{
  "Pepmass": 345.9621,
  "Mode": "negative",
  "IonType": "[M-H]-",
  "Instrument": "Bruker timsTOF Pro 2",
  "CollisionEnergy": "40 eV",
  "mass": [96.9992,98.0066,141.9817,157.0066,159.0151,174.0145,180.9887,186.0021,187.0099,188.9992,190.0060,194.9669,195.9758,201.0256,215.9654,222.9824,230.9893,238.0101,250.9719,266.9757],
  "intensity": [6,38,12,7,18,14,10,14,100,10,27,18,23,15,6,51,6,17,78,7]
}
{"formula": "C12H10ClNO5S2", "smiles": "COc1cc(S(=O)(=O)Nc2ccsc2)c(Cl)cc1C(=O)O"}
